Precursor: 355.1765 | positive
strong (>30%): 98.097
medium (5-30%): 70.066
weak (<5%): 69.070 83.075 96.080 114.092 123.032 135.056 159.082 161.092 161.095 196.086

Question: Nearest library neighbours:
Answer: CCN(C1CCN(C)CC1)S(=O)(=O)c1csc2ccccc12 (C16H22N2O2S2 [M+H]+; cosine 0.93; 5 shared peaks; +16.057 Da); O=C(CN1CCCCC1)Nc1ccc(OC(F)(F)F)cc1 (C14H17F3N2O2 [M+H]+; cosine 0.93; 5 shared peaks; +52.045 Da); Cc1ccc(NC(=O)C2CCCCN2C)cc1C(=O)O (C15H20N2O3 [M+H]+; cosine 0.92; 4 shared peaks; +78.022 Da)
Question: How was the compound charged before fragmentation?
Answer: [M+H]+
Question: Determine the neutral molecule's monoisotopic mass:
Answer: 354.1692
Question: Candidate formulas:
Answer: C19H22N4O3 (+0.1 ppm), C11H24ClFN8O2 (-0.7 ppm), C14H23ClN8O (+2.5 ppm), C18H27ClN2O3 (-5.1 ppm), C17H29F3S2 (+8.3 ppm); 51 CHNOPSFCl formulas within 10 ppm
Question: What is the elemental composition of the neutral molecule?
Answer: C19H22N4O3
Question: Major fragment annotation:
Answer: 98.097 C6H12N+, 96.080 C6H10N+, 70.066 C4H8N+
Question: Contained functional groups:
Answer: carboxylic acid; amide; tertiary amine; aniline nitrogen; benzene ring; pyridine; piperidine
Question: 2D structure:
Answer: n1cc(C(=O)Nc2ccccc2NC2CCN(C)CC2)ccc1C(=O)O
Question: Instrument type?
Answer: Bruker timsTOF Pro 2
Question: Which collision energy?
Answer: 40 eV
Question: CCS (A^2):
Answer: 187.8
